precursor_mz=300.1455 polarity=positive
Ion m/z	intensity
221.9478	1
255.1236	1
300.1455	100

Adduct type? [M+H]+. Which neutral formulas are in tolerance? C15H17N5O2 (0.0 ppm), C7H19ClFN9O (-1.0 ppm), C15H25NOS2 (+1.6 ppm), C14H21NO6 (+4.5 ppm); 12 CHNOPSFCl formulas within 5 ppm. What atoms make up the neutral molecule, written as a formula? C15H17N5O2. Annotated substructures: amide, pyridine, piperidine, imidazole. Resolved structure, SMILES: NC(=O)c1ccc(C(=O)N2CCCC(c3ncc[nH]3)C2)cn1. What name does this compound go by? 5-[3-(1H-imidazol-2-yl)piperidine-1-carbonyl]pyridine-2-carboxamide. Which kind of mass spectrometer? Orbitrap ID-X. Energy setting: 15% (normalized).
